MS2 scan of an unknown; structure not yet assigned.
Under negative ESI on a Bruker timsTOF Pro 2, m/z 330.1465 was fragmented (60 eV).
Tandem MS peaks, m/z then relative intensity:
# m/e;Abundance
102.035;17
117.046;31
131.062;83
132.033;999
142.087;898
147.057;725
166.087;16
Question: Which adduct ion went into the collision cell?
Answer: [M-H]-
Question: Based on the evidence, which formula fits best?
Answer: C17H21N3O4
Question: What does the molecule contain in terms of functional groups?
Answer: carboxylic acid, amide, benzene ring, imidazole
Question: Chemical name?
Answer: 1-[2-(3-methyl-2-oxo-2,3-dihydro-1H-1,3-benzodiazol-1-yl)acetamido]cyclohexane-1-carboxylic acid
Question: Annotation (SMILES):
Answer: Cn1c(=O)n(CC(=O)NC2(C(=O)O)CCCCC2)c2ccccc21
